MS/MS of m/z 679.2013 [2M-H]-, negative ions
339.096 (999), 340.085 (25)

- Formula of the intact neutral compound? C16H15F3N2O3
- Which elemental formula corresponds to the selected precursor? C32H29F6N4O6-
- Main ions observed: 339.096 C16H14F3N2O3-
- Which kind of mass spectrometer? Bruker timsTOF Pro 2
- Collision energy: 20 eV
- Collision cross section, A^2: 257.9
